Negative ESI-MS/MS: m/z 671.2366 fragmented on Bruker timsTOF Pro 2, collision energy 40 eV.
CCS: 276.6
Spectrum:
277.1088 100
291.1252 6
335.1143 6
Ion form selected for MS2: [2M-H]-. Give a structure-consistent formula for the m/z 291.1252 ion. C17H15N4O-. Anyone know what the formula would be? C18H16N4O3. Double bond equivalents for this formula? 13. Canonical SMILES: Cn1cc(-c2ccnc(C=Cc3ccc(OCC(=O)O)cc3)n2)cn1.
